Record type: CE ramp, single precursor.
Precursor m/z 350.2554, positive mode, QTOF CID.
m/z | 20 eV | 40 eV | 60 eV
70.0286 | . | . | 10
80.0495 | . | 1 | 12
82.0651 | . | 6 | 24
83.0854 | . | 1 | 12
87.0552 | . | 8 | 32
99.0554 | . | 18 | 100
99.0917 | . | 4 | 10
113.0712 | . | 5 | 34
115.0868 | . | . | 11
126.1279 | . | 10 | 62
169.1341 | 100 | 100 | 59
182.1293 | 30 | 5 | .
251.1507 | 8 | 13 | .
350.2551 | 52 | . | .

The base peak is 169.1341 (C9H17N2O+) when the collision energy is low and 99.0554 (C4H7N2O+) when it is high.
{"adduct": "[M+H]+", "formula": "C18H31N5O2", "smiles": "Cc1cc(CN2CCN(C(=O)NCCN3CCCC(C)C3)CC2)no1"}
